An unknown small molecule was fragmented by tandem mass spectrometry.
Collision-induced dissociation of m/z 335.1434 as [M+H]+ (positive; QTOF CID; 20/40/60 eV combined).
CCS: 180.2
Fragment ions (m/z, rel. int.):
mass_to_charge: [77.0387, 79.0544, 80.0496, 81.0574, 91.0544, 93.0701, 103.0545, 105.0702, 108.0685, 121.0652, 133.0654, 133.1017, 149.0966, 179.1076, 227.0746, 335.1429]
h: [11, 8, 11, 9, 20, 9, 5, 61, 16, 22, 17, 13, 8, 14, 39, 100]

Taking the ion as [M+H]+, the neutral mass is 335.1434 - 1.0073 = 334.1361 Da.
Accurate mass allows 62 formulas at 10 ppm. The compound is C17H22N2O3S (+3.0 ppm, 8 rings plus double bonds).
So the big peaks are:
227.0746 C11H15O3S+, loss of C6H8N2
133.1017 C10H13+, loss of C7H10N2O3S
121.0652 C8H9O+, loss of C9H14N2O2S
108.0685 C6H8N2+, loss of C11H15O3S
105.0702 C8H9+, loss of C9H14N2O3S
91.0544 C7H7+, loss of C10H16N2O3S; benzyl/tropylium
77.0387 C6H5+, loss of C11H18N2O3S; phenyl
Proposed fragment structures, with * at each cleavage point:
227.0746 *S(=O)(=O)c1cc(C(C)C)c(C)cc1OC
133.1017 *c1cc(C)c(C(C)C)cc1*
121.0652 *c1cc(*)c(OC)cc1C
108.0685 *Nc1cccc(C)n1
Structure: COc1cc(C)c(C(C)C)cc1S(=O)(=O)Nc1cccc(C)n1 (C17H22N2O3S).
